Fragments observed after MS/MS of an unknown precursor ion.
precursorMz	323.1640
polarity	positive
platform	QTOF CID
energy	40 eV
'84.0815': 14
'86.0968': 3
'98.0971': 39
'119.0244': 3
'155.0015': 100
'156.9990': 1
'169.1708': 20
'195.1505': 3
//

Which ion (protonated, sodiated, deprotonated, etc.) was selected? [M+H]+
State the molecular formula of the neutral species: C16H23ClN4O
Output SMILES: O=C(Nc1cncc(Cl)c1)N1CCC(CN2CCCCC2)C1
